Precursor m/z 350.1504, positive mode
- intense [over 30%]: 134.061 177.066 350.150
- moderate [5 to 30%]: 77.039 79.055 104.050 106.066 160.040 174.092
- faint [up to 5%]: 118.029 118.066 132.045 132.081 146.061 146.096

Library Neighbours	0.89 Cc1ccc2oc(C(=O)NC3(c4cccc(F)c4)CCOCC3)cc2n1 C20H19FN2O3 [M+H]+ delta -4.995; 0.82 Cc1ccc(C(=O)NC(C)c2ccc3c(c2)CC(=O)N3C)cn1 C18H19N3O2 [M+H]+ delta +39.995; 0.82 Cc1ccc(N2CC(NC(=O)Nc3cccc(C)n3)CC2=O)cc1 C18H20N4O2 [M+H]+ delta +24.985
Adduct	[M+H]+
Neutral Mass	349.1426
Formula	C20H19N3O3
Fragments	177.066 C9H9N2O2+; 174.092 C11H12NO+; 160.040 C9H6NO2+; 134.061 C8H8NO+; 106.066 C7H8N+; 104.050 C7H6N+; 77.039 C6H5+
Smiles	Cc1ccc2oc(C(=O)NC(C)c3ccc4c(c3)CCC(=O)N4)cc2n1
Instrument	Bruker timsTOF Pro 2
Collision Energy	20/40/60 eV combined
Ccs	200.2
